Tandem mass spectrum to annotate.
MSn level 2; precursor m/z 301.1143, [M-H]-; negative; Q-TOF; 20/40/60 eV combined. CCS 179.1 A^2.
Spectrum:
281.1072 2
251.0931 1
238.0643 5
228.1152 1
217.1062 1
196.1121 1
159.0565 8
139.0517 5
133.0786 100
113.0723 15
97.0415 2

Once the [M-H]- adduct is accounted for, M = 301.1143 + 1.0073 = 302.1216 Da.
Taking C12H19FN4O2S from the 40 candidates at 10 ppm (+1.0 ppm error, RDBE 5).
Candidate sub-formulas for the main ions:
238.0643 C10H12N3O2S-, loss of C2H6FN
139.0517 C6H7N2O2-, loss of C6H11FN2S
133.0786 C5H10FN2O-, loss of C7H8N2OS
113.0723 C5H9N2O-, loss of C7H9FN2OS
Final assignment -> N-(2-fluoroethyl)-2-({[1-(1,3-thiazol-2-yl)propyl]carbamoyl}amino)propanamide, C12H19FN4O2S, CCC(NC(=O)NC(C)C(=O)NCCF)c1nccs1
